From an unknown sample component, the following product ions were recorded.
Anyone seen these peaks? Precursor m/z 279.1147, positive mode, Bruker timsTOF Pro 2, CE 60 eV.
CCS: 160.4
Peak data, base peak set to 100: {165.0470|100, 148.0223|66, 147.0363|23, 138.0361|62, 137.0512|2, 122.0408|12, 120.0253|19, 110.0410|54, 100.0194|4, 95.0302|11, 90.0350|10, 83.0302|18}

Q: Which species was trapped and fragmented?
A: [M+H]+
Q: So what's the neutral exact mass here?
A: 278.1067
Q: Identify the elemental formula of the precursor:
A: C14H16FN2O3+
Q: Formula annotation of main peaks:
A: 165.0470 C8H6FN2O+; 148.0223 C8H3FNO+; 147.0363 C8H4FN2+
Q: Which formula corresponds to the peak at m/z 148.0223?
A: C8H3FNO+
Q: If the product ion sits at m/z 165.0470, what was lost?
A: C6H10O2
Q: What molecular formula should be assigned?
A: C14H15FN2O3
Q: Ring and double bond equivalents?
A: 8
Q: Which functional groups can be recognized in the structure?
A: alcohol; benzene ring; pyrimidine; aryl fluoride
Q: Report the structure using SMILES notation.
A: O=c1c2ccc(F)cc2ncn1CC1(O)CCCOC1
